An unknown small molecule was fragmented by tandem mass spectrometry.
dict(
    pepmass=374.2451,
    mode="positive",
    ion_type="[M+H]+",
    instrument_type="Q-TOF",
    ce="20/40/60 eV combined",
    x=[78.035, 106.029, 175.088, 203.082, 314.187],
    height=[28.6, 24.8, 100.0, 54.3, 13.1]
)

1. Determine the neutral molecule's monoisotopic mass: 373.2365
2. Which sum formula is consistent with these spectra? C21H31N3O3
3. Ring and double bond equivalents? 8
4. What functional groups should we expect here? amide; pyridine; pyrrolidine
5. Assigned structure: CCCOC1(CNC(=O)C2CCCN2C(=O)c2ccccn2)CCCCC1
